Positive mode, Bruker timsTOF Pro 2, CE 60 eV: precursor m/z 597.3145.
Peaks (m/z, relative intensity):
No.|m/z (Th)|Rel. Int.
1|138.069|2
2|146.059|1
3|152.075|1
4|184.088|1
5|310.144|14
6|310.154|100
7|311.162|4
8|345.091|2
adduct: [2M+Na]+
formula: C16H21N3O2
smiles: CCn1c(NC(=O)C2CCCOC2C)nc2ccccc21
